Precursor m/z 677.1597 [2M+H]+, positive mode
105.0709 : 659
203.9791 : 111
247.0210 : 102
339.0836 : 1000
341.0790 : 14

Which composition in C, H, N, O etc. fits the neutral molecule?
C15H18N2O3S2
Annotate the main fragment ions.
203.9791 C6H6NO3S2+, 105.0709 C8H9+
Rings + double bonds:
8
What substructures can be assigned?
amide; sulfonamide; benzene ring; thiophene
Structural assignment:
CNS(=O)(=O)c1csc(C(=O)N(C)Cc2ccccc2C)c1
MS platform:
Bruker timsTOF Pro 2
Which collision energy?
40 eV
CCS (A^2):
241.3
